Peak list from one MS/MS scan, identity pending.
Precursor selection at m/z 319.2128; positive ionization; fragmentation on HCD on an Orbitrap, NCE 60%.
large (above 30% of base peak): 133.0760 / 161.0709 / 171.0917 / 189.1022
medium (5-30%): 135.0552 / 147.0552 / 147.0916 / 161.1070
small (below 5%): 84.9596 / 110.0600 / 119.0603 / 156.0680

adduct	[M+H]+
formula	C17H26N4O2
smiles	O=C(c1cccnc1N1CCCCC1)N1CCN(CCO)CC1
